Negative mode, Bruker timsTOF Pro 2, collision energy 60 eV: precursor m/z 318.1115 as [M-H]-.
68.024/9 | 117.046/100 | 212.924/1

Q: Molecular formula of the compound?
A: C16H13N7O
Q: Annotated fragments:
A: 117.046 C7H5N2-; 68.024 C2H2N3-
Q: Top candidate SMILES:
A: O=C(NCc1ccc(-n2cncn2)nc1)c1n[nH]c2ccccc12
